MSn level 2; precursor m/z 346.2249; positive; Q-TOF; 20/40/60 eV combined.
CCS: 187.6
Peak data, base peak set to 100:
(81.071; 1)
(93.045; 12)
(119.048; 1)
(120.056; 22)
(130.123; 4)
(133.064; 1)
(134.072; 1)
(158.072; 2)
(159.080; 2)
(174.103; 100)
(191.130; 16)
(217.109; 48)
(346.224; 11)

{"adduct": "[M+H]+", "candidate_formulas": "C13H30F3N5S (+0.6 ppm), C10H29ClFN9O (+2.5 ppm), C18H27N5O2 (+3.3 ppm), C13H25F2N9 (-7.2 ppm), C23H27N3 (-8.3 ppm); 17 CHNOPSFCl formulas within 10 ppm", "formula": "C18H27N5O2", "precursor_ion": "C18H28N5O2+", "fragments": "217.109 C11H13N4O+; 174.103 C10H12N3+; 120.056 C6H6N3+", "smiles": "COCC1(CNC(=O)NC(c2nnc3ccccn23)C(C)C)CCC1"}
